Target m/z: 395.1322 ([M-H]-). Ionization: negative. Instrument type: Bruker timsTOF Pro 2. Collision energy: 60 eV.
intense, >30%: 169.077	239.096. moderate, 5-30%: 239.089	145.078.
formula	C18H19F3N4O3
groups	alcohol, benzene ring, pyrazole, pyrimidine, trifluoromethyl
smiles	Cc1cc(C)cc(-n2ncc3c(=O)n(CC(O)COCC(F)(F)F)cnc32)c1
name	1-(3,5-dimethylphenyl)-5-[2-hydroxy-3-(2,2,2-trifluoroethoxy)propyl]-1H,4H,5H-pyrazolo[3,4-d]pyrimidin-4-one
